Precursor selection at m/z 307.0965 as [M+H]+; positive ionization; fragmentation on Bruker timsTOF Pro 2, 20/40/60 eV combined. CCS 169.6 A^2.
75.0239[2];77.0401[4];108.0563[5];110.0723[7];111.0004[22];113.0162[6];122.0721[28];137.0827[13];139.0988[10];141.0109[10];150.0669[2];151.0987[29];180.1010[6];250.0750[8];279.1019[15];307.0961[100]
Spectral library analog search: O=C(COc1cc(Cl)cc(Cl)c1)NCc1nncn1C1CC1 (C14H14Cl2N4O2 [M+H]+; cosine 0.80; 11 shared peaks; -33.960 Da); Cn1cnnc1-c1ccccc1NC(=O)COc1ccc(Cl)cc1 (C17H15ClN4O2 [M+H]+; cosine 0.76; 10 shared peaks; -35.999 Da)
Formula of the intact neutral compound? C14H15ClN4O2
Diagnostic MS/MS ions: 77.0401 = phenyl
Inferred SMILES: n1(C2CC2)cnnc1CNC(=O)COc1ccc(Cl)cc1
